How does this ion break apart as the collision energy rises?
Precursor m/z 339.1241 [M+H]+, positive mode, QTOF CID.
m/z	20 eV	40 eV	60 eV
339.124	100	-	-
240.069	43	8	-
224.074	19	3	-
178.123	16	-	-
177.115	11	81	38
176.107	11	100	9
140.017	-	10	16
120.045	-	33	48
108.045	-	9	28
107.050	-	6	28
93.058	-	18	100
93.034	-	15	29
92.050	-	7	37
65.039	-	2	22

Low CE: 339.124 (C13H19N6O3S+) most intense. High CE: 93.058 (C6H7N+) most intense.
FRAGMENTS	240.069 C11H14NO3S+, 224.074 C11H14NO2S+, 178.123 C11H16NO+, 176.107 C11H14NO+, 140.017 C6H6NOS+, 120.045 C7H6NO+, 93.058 C6H7N+, 92.050 C6H6N+
FORMULA	C13H18N6O3S
SMILES	O=S(=O)(Nc1nnn(C)n1)c1ccc(NC(=O)C(C)(C)C)cc1
